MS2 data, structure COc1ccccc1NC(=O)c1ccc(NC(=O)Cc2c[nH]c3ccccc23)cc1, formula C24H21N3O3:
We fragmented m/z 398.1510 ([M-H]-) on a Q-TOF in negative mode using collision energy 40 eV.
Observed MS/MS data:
Peak: 92.051 / 28 C6H6N-
Peak: 107.038 / 30 C6H5NO-
Peak: 118.030 / 2 C7H4NO-
Peak: 122.061 / 9 C7H8NO-
Peak: 128.051 / 14 C9H6N-
Peak: 130.067 / 52 C9H8N-
Peak: 134.025 / 100 C7H4NO2-
Peak: 155.038 / 3 C10H5NO-
Peak: 209.072 / 8 C13H9N2O-
Peak: 226.075 / 69 C13H10N2O2-
Peak: 235.052 / 9 C14H7N2O2-
Peak: 241.099 / 100 C14H13N2O2-
Peak: 252.054 / 16
Peak: 253.063 / 45 C14H9N2O3-
Peak: 263.119 / 2
Peak: 267.078 / 23 C15H11N2O3-
Peak: 398.150 / 10 C24H20N3O3-
